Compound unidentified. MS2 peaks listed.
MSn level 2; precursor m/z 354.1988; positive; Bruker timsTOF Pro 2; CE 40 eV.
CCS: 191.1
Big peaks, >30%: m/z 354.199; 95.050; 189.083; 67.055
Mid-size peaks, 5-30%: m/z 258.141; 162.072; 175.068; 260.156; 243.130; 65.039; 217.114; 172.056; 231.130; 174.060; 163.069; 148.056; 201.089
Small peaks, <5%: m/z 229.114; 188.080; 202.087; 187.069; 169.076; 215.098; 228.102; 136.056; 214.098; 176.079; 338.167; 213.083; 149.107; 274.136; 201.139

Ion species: [M+H]+
Formula: C21H24FN3O
Structure, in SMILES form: CC(C)C#CC(=O)N1Cc2cnn(-c3ccc(F)cc3)c2CC(C)(C)C1
